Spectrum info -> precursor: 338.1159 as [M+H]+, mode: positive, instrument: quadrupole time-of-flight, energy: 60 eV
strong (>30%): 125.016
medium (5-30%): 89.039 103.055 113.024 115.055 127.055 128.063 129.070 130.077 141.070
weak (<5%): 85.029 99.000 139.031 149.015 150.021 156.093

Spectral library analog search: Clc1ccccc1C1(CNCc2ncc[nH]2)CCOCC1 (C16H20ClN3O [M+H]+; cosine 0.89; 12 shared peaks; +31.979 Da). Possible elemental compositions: C12H23ClF3NO2S (-1.2 ppm), C17H20ClNO4 (+1.6 ppm), C13H18F3N3O2S (+4.3 ppm); 67 CHNOPSFCl formulas within 10 ppm. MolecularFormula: C17H20ClNO4. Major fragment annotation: 141.070 C11H9+; 129.070 C10H9+; 128.063 C10H8+; 125.016 C7H6Cl+; 113.024 C5H5O3+. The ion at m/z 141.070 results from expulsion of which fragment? C6H12ClNO4. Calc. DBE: 8. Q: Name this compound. 2-({[4-(2-chlorophenyl)oxan-4-yl]methyl}carbamoyl)cyclopropane-1-carboxylic acid. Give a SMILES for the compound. O=C(O)C1CC1C(=O)NCC1(c2ccccc2Cl)CCOCC1.
